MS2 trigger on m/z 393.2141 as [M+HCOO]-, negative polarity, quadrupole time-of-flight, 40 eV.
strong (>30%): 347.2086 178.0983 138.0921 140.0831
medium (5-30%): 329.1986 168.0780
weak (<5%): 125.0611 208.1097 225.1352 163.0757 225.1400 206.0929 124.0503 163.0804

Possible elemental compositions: C18H28N4O3 (-0.7 ppm), C15H29FN4O4 (-4.0 ppm), C18H31ClF2N2 (+4.3 ppm), C14H24N10O (+7.0 ppm), C16H25FN8 (-7.8 ppm); 20 CHNOPSFCl formulas within 10 ppm
Neutral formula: C18H28N4O3
Q: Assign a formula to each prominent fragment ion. 347.2086 C18H27N4O3-, 178.0983 C9H12N3O-, 138.0921 C8H12NO-
What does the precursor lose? CH2O2 (formic acid from the adduct) to 347.2086
Deduced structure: n1(C)c(C2CC(O)C(CNC(=O)CC3=CCCCC3)C2)nn(C)c1=O
